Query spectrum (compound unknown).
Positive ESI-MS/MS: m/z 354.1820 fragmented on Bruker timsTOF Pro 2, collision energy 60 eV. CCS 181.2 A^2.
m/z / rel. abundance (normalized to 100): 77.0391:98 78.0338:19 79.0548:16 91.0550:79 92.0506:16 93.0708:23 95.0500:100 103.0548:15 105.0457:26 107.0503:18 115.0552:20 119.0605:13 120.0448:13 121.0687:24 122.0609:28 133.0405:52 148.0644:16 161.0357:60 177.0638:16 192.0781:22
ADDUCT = [M+H]+
FRAGMENTS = 161.0357 C8H5N2O2+; 133.0405 C7H5N2O+; 122.0609 C7H8NO+; 105.0457 C6H5N2+; 95.0500 C6H7O+; 93.0708 C7H9+; 91.0550 C7H7+; 77.0391 C6H5+
FORMULA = C20H23N3O3
RDBE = 11
GROUPS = amide; pyridine; furan
SMILES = Cc1cc(C(=O)N2CCCCCC2c2ccc(C)o2)c2c(C)noc2n1
